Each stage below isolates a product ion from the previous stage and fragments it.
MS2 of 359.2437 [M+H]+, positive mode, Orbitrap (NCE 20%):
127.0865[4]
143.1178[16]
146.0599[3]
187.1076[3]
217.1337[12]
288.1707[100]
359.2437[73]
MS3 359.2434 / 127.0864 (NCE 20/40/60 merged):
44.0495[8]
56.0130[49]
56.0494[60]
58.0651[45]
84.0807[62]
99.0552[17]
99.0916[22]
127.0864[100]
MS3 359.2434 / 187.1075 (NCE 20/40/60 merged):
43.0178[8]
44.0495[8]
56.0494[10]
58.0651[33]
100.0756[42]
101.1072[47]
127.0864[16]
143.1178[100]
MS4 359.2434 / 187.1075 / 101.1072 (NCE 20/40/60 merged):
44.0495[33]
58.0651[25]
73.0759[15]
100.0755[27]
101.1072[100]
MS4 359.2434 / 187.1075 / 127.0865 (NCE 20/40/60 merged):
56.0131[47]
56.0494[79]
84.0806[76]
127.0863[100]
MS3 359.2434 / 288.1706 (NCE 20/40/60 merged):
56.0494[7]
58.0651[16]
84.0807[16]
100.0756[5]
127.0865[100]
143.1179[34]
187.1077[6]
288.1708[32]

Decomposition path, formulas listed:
C20H31N4O2+, minus C14H20N2O gives C6H11N2O+
C20H31N4O2+, minus C4H9N gives C16H22N3O2+
- Write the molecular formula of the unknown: C20H30N4O2
- Structure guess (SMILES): CC(=O)N1CCCN(C(=O)NCC(c2ccccc2)N2CCCC2)CC1
